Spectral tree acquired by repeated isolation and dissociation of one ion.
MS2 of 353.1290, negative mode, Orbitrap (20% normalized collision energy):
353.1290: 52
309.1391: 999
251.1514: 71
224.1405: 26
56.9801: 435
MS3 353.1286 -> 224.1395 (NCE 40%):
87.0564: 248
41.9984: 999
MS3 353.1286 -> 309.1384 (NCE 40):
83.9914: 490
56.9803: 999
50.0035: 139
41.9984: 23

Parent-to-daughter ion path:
C15H21N4O4S- -(C4H3NO2S)-> C11H18N3O2-
C15H21N4O4S- -(CO2)-> C14H21N4O2S-
Adduct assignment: [M-H]-. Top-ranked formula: C15H22N4O4S. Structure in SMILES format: CC(NC(=O)C1CCN(C(=O)N(C)C)CC1)c1ncc(C(=O)O)s1.
